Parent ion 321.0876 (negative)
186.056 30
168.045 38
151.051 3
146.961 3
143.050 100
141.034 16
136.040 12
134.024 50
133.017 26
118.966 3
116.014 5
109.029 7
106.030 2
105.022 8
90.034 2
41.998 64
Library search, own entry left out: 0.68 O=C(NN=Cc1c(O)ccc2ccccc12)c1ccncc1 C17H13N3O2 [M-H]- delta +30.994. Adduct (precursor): [M-H]-. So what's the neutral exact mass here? 322.0954. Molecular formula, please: C18H14N2O4. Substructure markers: 41.998 = cyanate. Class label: Naphthalenecarboxylic acids and derivatives. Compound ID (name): Dynasore. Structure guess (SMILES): O=C(NN=Cc1ccc(O)c(O)c1)c1cc2ccccc2cc1O. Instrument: Orbitrap ID-X. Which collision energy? 60% (normalized).
